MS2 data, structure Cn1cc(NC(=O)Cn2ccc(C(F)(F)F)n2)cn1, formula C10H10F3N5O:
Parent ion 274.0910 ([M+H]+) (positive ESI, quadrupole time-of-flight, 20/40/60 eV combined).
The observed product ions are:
79.0294; 3 / 81.0453; 2 / 83.0609; 3 / 95.0611; 3 / 98.0721; 6 / 99.0358; 7 /
101.0202; 13 / 102.0152; 3 / 110.0718; 22 / 129.0267; 4 / 138.0667; 8 / 149.0326; 100 /
206.0844; 4 / 254.0856; 23 / 256.0814; 56 / 274.0918; 88
